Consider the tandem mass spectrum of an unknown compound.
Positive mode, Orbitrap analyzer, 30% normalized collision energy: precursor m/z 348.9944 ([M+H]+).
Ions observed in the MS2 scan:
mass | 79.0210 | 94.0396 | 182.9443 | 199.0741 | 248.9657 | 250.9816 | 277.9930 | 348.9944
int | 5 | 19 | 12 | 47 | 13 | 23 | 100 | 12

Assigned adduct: [M+H]+. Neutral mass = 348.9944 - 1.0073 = 347.9871 Da.
Elemental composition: C13H9BrN4O3, +3.8 ppm, RDBE 11.
Sub-formulas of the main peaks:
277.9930 C11H9BrN3O+, loss of C2HNO2
250.9816 C10H8BrN2O+, loss of C3H2N2O2
248.9657 C10H6BrN2O+, loss of C3H4N2O2
199.0741 C11H9N3O+, loss of C2HBrNO2
94.0396 C4H4N3+, loss of C9H6BrNO3
Thus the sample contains Azumolene (C13H9BrN4O3), drawn as c1(Br)ccc(-c2cnc(C=NN3CC(=O)NC3=O)o2)cc1.
